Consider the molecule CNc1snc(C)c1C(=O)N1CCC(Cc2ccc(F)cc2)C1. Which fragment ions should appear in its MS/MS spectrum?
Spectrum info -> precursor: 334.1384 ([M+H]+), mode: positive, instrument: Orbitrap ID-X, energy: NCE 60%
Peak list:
42.0337 (25) "C2H4N+"
44.9792 (23)
74.0056 (21)
82.0284 (15) "C4H4NO+"
84.9740 (10)
86.0056 (22)
109.0445 (19) "C7H6F+"
114.0005 (39)
128.0161 (23) "C5H6NOS+"
135.0602 (9) "C9H8F+"
155.0270 (100) "C6H7N2OS+"
180.1182 (19) "C11H15FN+"
